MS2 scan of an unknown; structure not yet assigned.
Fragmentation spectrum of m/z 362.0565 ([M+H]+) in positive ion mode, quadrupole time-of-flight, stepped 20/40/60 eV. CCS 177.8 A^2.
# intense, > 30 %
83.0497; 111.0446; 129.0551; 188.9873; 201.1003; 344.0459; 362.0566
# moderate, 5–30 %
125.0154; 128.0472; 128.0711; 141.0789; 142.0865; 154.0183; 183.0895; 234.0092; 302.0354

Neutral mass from [M+H]+: 362.0565 - 1.0073 = 361.0492 Da.
130 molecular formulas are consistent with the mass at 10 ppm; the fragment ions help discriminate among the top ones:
C11H18ClFNO7P -0.3 ppm, 100%
C10H18F2N3O3PS2 -0.8 ppm, 100%
C9H14F2N3O8P +1.6 ppm, 100%
C15H17Cl2NO5 +2.3 ppm, 100%
C14H17ClNO6P +2.8 ppm, 100%
Fragment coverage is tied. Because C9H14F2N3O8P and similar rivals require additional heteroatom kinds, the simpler C15H17Cl2NO5 is chosen (+2.3 ppm; RDBE 7).
What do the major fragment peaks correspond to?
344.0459 C15H16Cl2NO4+, loss of water (H2O)
302.0354 C13H14Cl2NO3+, loss of acetic acid (C2H4O2)
234.0092 C9H10Cl2NO2+, loss of C6H8O3
201.1003 C9H15NO4+, loss of C6H3Cl2O
188.9873 C8H7Cl2O+, loss of C7H11NO4
141.0789 C7H11NO2+, loss of C8H7Cl2O3
129.0551 C6H9O3+, loss of C9H9Cl2NO2
111.0446 C6H7O2+, loss of C9H11Cl2NO3
83.0497 C5H7O+, loss of C10H11Cl2NO4
Cleaved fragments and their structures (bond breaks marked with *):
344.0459 *C(=O)CC1(NC(=O)C(C)Oc2ccc(Cl)cc2Cl)CCOC1
302.0354 *C1(NC(=O)C(C)Oc2ccc(Cl)cc2Cl)CCOC1
234.0092 *NC(=O)C(C)Oc1ccc(Cl)cc1Cl
201.1003 *C(C)C(=O)NC1(CC(=O)O)CCOC1
Structure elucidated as O(c1ccc(Cl)cc1Cl)C(C)C(=O)NC1(CC(=O)O)CCOC1; its formula is C15H17Cl2NO5.
This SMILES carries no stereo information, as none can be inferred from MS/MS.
